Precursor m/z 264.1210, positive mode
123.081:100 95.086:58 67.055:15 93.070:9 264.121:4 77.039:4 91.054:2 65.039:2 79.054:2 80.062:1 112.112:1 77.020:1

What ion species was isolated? [M+H-CH3OH]+. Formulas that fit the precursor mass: C13H20F3NO3 (+1.4 ppm), C9H22N5O4P (-3.4 ppm), C11H25N3O2S2 (+3.8 ppm), C6H17F4N7O2 (+6.6 ppm), C16H25NS2 (-9.8 ppm); 22 CHNOPSFCl formulas within 10 ppm. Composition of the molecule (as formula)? C13H20F3NO3. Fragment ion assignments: 123.081 C8H11O+, 95.086 C7H11+, 67.055 C5H7+. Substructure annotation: ester, amide, methoxy, trifluoromethyl. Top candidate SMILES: COC(=O)C1CCCCCC1NC(=O)CCC(F)(F)F. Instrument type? Bruker timsTOF Pro 2. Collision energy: 20/40/60 eV combined. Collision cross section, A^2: 151.8.
